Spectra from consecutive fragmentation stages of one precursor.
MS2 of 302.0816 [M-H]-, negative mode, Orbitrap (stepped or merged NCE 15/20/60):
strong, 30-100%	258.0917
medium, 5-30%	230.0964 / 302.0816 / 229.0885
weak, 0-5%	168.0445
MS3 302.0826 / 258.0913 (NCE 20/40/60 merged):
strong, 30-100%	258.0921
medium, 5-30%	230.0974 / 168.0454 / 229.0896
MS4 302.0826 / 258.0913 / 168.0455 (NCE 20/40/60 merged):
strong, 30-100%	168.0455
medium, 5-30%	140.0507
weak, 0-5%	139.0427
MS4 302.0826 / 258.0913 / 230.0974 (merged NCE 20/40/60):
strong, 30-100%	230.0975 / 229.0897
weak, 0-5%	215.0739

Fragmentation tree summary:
C19H12NO3-, minus CO2 gives C18H12NO-, minus CO gives C17H12N-
Which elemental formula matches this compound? C19H13NO3
Propose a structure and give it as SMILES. c12ccccc1cc(C(=O)O)c(-c1cc3ccc(C)cc3o1)n2
